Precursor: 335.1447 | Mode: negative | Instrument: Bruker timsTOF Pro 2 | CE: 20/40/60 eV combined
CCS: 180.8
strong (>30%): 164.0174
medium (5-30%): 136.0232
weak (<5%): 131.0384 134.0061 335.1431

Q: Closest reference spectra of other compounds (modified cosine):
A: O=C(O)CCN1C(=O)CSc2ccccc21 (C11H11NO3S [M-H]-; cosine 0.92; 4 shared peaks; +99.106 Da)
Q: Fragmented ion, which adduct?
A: [M-H]-
Q: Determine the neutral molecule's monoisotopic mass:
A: 336.1508
Q: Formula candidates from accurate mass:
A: C12H19F3N6O2 (-0.5 ppm), C15H18F2N6O (+2.9 ppm), C17H24N2O3S (+3.6 ppm); 48 CHNOPSFCl formulas within 10 ppm
Q: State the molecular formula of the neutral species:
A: C17H24N2O3S
Q: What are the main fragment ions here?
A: 164.0174 C8H6NOS-, 136.0232 C7H6NS-, 134.0061 C7H4NS-, 131.0384 C8H5NO-
Q: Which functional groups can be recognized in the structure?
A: amide, lactam, alcohol, thioether, benzene ring
Q: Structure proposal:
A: CC(C)C(C)(O)CNC(=O)CCN1C(=O)CSc2ccccc21
